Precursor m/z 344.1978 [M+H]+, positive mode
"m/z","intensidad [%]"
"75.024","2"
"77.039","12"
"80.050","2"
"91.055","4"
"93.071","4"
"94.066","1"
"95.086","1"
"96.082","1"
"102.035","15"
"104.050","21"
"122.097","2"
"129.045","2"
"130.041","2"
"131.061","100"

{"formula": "C19H25N3O3", "fragments": "131.061 C8H7N2+, 104.050 C7H6N+, 102.035 C7H4N+, 93.071 C7H9+, 77.039 C6H5+", "diagnostic_ions": "77.039 = phenyl", "rdbe": "9", "groups": "amide, alcohol, aniline nitrogen, nitrile, benzene ring, piperidine", "smiles": "CCOC1CC(O)C12CCN(C(=O)CNc1ccc(C#N)cc1)CC2", "instrument": "Bruker timsTOF Pro 2", "collision_energy": "60 eV", "ccs": "193.0"}
